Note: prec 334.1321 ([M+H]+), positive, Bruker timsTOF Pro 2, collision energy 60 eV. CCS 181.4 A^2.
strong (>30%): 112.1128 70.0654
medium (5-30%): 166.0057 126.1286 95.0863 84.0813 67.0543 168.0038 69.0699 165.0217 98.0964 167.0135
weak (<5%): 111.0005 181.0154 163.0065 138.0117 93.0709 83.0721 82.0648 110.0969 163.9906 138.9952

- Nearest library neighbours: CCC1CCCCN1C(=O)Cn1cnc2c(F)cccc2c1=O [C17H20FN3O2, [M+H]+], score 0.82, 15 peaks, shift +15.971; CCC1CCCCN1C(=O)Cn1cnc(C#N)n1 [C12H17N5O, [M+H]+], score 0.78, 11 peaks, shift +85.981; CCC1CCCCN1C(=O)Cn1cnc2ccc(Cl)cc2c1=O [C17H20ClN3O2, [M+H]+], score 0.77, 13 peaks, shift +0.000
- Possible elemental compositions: C17H20ClN3O2 (+1.3 ppm), C12H21Cl2N7 (+3.8 ppm), C16H25Cl2NO2 (-4.2 ppm), C10H16F5N5O2 (+7.2 ppm), C9H21ClFN5O5 (+9.9 ppm); 58 CHNOPSFCl formulas within 10 ppm
- Molecular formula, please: C17H20ClN3O2
- Functional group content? amide; benzene ring; piperidine; pyrimidine; aryl chloride
- Canonical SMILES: CC1CCCC(C)N1C(=O)Cn1cnc2ccc(Cl)cc2c1=O
